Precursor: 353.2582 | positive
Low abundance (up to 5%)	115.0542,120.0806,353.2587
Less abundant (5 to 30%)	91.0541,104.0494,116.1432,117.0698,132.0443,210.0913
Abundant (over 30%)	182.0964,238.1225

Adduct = [M]+
Formula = C23H33N2O+
Precursor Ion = C23H33N2O+
Class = Benzenoids > Benzene and substituted derivatives > Diphenylmethanes
Groups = amide, quaternary ammonium, benzene ring
Smiles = CC(C)[N+](C)(CCC(C(N)=O)(c1ccccc1)c1ccccc1)C(C)C
Name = isopropamide
Instrument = Orbitrap ID-X
Collision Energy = merged NCE 20/30/60
